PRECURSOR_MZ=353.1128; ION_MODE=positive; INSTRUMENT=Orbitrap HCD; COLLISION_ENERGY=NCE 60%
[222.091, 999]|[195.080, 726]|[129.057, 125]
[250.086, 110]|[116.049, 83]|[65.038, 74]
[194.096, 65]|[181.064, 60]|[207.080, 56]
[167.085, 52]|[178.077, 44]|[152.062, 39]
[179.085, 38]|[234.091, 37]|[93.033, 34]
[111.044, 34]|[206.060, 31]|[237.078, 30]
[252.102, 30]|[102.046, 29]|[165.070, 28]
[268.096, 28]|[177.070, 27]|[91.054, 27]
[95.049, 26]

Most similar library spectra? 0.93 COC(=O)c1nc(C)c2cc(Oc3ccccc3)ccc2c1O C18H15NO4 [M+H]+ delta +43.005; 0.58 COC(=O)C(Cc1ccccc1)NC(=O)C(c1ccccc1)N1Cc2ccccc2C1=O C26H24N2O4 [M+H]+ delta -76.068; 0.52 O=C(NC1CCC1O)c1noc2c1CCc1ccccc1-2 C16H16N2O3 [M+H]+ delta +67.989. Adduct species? [M+H]+. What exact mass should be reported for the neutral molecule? 352.1059. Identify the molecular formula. C19H16N2O5. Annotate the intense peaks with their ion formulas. 250.086 C16H12NO2+; 222.091 C15H12NO+; 194.096 C14H12N+; 129.057 C9H7N+; 65.038 C5H5+. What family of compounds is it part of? Carboxylic acids and derivatives / Amino acids, peptides, and analogues. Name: Roxadustat. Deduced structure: Cc1nc(C(=O)NCC(=O)O)c(O)c2ccc(Oc3ccccc3)cc12.
